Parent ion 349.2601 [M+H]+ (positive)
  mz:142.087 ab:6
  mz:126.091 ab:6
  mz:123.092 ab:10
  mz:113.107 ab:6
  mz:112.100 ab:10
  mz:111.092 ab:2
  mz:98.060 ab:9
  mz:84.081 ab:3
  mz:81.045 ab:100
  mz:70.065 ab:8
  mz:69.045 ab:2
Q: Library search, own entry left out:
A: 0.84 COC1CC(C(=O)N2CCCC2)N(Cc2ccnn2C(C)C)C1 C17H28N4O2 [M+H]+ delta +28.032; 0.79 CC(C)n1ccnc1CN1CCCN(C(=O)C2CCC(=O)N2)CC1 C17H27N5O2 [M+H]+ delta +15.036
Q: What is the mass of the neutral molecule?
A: 348.2525
Q: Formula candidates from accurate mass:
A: C19H32N4O2 (+0.9 ppm), C17H37N2O3P (-3.9 ppm), C16H36N4O2S (-8.8 ppm); 14 CHNOPSFCl formulas within 10 ppm
Q: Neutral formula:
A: C19H32N4O2
Q: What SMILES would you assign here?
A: CC(OCC1CC1)C(=O)N1CCCN(Cc2nccn2C(C)C)CC1
Q: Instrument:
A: Bruker timsTOF Pro 2
Q: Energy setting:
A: 60 eV
Q: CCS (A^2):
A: 183.5
